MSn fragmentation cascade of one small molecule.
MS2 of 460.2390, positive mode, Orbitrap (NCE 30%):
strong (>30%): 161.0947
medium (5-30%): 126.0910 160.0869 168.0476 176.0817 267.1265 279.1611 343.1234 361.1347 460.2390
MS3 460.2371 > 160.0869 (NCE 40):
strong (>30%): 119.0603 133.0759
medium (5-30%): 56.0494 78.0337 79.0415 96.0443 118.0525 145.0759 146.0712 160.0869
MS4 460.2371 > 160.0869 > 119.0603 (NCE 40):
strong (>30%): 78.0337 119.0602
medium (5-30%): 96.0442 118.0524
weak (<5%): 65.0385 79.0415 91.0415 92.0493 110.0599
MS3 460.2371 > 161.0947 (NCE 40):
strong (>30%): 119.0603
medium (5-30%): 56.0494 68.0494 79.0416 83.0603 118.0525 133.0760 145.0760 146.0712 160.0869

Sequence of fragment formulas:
C23H34N5O3S+ -(C14H24N2O3S)-> C9H10N3+ -(C2H3N)-> C7H7N2+
C23H34N5O3S+ -(C14H23N2O3S)-> C9H11N3+
Which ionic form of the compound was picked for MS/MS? [M+H]+. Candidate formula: C23H33N5O3S. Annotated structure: C1CC(C)CCN1C(=O)c1c(S(=O)(=O)N2CCN(c3ccccn3)CC2)c(C)n(C)c1C. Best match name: 1-(PYRIDIN-2-YL)-4-{[1,2,5-TRIMETHYL-4-(4-METHYLPIPERIDINE-1-CARBONYL)-1H-PYRROL-3-YL]SULFONYL}PIPERAZINE.
